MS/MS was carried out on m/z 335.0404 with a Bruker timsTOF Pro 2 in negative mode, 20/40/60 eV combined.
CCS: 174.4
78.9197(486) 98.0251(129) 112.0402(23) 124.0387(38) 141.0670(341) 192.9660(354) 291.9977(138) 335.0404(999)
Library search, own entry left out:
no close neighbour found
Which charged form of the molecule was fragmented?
[M-H]-
Which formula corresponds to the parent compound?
C15H17BrN2O2
Main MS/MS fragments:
291.9977 C13H11BrNO2-, 192.9660 C9H6Br-, 141.0670 C6H9N2O2-, 124.0387 C6H6NO2-, 98.0251 C4H4NO2-, 78.9197 Br-
Proposed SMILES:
CN1CC(C(=O)NC2CCc3c(Br)cccc32)CC1=O
Common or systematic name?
N-(4-bromo-2,3-dihydro-1H-inden-1-yl)-1-methyl-5-oxopyrrolidine-3-carboxamide
